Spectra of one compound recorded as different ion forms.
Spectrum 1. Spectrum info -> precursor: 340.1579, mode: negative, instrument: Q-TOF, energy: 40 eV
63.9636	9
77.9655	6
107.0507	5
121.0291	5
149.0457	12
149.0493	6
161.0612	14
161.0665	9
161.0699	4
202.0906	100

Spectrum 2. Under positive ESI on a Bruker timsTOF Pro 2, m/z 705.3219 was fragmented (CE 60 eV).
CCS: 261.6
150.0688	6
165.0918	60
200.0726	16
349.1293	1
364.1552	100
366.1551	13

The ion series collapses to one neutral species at 341.1652 from 340.1579 as [M-H]-, 341.1663 from 705.3219 as [2M+Na]+.
Q: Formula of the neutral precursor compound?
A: C17H27NO4S
Q: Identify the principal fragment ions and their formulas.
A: from the [M-H]- precursor, 202.0906 C9H16NO2S-, 161.0612 C10H9O2-, 121.0291 C7H5O2-, 77.9655 NO2S-, 63.9636 O2S-
Q: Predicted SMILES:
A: COc1ccc(OC)c(C(C)NS(=O)(=O)CC2CCCCC2)c1
